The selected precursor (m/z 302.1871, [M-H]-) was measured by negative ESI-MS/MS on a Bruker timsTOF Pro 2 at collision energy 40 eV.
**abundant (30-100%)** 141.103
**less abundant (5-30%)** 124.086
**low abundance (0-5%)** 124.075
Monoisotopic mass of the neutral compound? 303.1947
Possible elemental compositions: C17H25N3O2 (-1.0 ppm), C12H26ClN7 (+1.8 ppm), C10H25N9S (-3.3 ppm), C12H25F4N3O (+3.3 ppm), C15H24F3N3 (+7.1 ppm); 10 CHNOPSFCl formulas within 10 ppm
Anyone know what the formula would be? C17H25N3O2
Proposed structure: CCNC(=O)c1ccc(CNC(=O)C2(N)CCCCC2)cc1
